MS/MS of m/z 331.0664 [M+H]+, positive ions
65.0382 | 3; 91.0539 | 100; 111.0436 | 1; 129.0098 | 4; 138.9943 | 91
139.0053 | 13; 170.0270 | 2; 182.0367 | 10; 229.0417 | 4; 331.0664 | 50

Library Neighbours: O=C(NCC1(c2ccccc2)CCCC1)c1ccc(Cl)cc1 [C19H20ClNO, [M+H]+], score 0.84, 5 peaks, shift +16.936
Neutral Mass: 330.0594
Formula: C17H15ClN2OS
Diagnostic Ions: 91.0539 = benzyl/tropylium
Smiles: O=C(c1ccccc1Cl)N1CCN=C1SCc1ccccc1
Instrument: Orbitrap ID-X
Collision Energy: NCE 20/30/60 merged
